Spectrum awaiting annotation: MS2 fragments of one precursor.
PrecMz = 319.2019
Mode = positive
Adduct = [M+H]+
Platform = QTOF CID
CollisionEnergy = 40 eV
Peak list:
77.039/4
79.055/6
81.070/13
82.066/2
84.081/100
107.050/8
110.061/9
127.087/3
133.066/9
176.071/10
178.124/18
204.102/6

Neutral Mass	318.1943
Precursor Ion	C18H27N2O3+
Diagnostic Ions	84.081 = tetrahydropyridinium (piperidine type); 77.039 = phenyl
Formula	C18H26N2O3
Rdbe	7
Groups	alcohol, urea, benzene ring, piperidine
Name	4-phenoxy-N-[(1r,4r)-4-hydroxycyclohexyl]piperidine-1-carboxamide
Smiles	O=C(NC1CCC(O)CC1)N1CCC(Oc2ccccc2)CC1
